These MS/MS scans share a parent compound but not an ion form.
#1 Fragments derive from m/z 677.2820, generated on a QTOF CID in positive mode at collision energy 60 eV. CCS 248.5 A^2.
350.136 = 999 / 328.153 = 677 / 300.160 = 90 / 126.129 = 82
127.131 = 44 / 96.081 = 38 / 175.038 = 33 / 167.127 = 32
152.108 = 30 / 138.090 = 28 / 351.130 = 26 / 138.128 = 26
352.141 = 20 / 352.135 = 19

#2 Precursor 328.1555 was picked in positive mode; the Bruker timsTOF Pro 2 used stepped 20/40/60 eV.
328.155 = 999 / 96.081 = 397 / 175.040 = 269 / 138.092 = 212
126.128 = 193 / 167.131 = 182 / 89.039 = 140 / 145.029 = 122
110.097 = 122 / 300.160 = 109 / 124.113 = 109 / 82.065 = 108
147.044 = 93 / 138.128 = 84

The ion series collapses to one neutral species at 327.1464 from 677.2820 as [2M+Na]+; 327.1482 from 328.1555 as [M+H]+.
Composition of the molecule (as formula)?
C19H21NO4
Main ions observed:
from the [M+H]+ precursor, 175.040 C10H7O3+; 167.131 C10H17NO+; 138.092 C8H12NO+; 126.128 C8H16N+; 96.081 C6H10N+
SMILES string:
O=C(COc1ccc2ccc(=O)oc2c1)N1CCCC(C2CC2)C1
